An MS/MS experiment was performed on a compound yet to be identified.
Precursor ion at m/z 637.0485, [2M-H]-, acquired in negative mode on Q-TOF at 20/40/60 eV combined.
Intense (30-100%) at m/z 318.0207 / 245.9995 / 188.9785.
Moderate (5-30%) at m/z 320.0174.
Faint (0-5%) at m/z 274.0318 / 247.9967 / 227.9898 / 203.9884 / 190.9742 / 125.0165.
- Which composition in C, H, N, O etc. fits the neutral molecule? C12H14ClNO5S
- Tentative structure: N1(S(=O)(=O)c2cc(C(=O)O)cc(Cl)c2C)CCC1CO
